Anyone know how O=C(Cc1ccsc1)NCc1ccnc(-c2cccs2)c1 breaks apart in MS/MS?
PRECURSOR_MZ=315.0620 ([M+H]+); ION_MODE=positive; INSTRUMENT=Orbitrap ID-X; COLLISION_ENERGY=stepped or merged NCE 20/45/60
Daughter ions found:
97.010 96 C5H5S+
130.065 33
162.037 94 C9H8NS+
173.029 34 C10H7NS+
174.037 163 C10H8NS+
175.045 297 C10H9NS+
189.048 39 C10H9N2S+
190.056 27 C10H10N2S+
191.064 47 C10H11N2S+
217.043 568 C11H9N2OS+
315.062 999 C16H15N2OS2+
